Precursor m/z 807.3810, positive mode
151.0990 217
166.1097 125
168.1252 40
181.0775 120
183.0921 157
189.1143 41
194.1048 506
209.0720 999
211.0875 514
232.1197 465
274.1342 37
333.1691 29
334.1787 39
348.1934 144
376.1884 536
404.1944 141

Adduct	[2M+H]+
Formula	C20H21N9O
Fragments	404.1944 C20H22N9O+; 194.1048 C8H12N5O+; 168.1252 C7H14N5+; 166.1097 C7H12N5+; 151.0990 C7H11N4+
Rdbe	15
Smiles	Cc1c(C(=O)N2CCC(c3nnc(N)[nH]3)CC2)nnn1-c1cccc2cccnc12
Instrument	Bruker timsTOF Pro 2
Collision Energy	60 eV
Ccs	275.5
